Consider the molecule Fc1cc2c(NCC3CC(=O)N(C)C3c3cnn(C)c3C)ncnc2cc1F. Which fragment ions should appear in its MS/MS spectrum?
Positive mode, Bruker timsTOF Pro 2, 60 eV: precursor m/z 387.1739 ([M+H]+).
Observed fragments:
• 109.076=11 = C6H9N2+
• 110.060=9 = C6H8NO+
• 118.065=9 = C8H8N+
• 132.069=9
• 135.092=34 = C8H11N2+
• 140.031=8
• 147.092=25 = C9H11N2+
• 165.026=17 = C8H3F2N2+
• 167.042=43 = C8H5F2N2+
• 175.087=8 = C10H11N2O+
• 194.053=100 = C9H6F2N3+
